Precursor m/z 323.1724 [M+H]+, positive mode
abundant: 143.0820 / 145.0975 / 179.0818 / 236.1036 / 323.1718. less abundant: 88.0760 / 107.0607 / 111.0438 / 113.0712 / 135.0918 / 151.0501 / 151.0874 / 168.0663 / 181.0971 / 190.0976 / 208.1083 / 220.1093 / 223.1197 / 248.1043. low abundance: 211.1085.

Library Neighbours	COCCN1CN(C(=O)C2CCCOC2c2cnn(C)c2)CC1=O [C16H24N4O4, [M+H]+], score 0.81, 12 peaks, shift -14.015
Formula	C15H22N4O4
Smiles	C1CCOC(c2cn[nH]c2)C1C(=O)N1CC(=O)N(CCOC)C1
Name	3-(2-methoxyethyl)-1-[(2R,3R)-2-(1H-pyrazol-4-yl)oxane-3-carbonyl]imidazolidin-4-one
Instrument	Bruker timsTOF Pro 2
Collision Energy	20 eV
Ccs	168.7
